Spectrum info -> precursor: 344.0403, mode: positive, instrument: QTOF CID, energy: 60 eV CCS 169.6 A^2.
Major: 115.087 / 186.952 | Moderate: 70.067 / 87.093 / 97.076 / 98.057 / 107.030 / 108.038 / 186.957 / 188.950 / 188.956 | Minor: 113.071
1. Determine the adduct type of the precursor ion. [M+H]+
2. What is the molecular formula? C13H15BrFN3O2
3. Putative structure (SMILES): CN1CCC(NC(=O)NCc2cc(F)cc(Br)c2)C1=O
